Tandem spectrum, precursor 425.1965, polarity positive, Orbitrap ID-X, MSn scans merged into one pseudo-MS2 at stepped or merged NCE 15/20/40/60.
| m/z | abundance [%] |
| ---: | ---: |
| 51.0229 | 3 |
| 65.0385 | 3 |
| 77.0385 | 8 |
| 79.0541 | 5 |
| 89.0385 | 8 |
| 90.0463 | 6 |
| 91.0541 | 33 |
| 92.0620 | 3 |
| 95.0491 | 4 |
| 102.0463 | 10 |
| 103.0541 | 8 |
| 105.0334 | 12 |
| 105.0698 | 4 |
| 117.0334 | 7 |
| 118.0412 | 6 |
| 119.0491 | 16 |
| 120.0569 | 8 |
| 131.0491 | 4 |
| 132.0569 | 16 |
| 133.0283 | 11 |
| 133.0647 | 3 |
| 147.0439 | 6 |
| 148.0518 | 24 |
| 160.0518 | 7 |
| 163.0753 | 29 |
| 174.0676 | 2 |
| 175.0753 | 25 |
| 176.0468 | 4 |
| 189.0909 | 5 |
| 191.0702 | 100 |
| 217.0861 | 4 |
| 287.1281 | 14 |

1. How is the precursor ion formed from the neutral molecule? [M+H]+
2. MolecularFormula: C25H28O6
3. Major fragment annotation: 191.0702 C11H11O3+, 163.0753 C10H11O2+, 91.0541 C7H7+
4. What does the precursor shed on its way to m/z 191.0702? C14H18O3
5. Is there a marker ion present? 91.0541 = benzyl/tropylium; 77.0385 = phenyl
6. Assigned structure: c1cc(OC)c(OC)cc1C=CC(=O)C(C)(C)C(=O)C=Cc1ccc(OC)c(OC)c1
7. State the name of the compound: FLLL31
